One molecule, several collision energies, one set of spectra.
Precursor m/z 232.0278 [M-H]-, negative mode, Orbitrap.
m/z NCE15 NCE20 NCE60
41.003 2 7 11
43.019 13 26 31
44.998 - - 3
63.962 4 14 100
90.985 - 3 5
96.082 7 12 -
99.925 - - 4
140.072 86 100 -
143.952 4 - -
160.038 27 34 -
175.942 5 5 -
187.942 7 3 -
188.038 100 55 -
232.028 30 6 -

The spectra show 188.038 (C7H10NO3S-) as the strongest signal at low energy, with 63.962 (O2S-) taking its place at high energy.
Q: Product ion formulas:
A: 188.038 C7H10NO3S-; 140.072 C7H10NO2-; 96.082 C6H10N-; 63.962 O2S-; 43.019 C2H3O-; 41.003 C2HO-
Q: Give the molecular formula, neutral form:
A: C8H11NO5S
Q: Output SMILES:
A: CC1(C)C(C(=O)O)N2C(=O)CC2S1(=O)=O
Q: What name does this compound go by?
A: Sulbactam
